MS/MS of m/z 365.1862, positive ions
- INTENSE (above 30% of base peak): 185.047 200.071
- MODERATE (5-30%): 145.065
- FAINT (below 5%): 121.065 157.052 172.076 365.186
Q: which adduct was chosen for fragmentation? [M+H]+
Give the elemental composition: C22H24N2O3
Determine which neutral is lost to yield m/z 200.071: C10H15NO
Which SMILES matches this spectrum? CCOc1ccccc1CCNC(=O)C=Cc1c[nH]c2c(OC)cccc12
Which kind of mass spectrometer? Orbitrap ID-X
CE: stepped or merged NCE 15/20/60
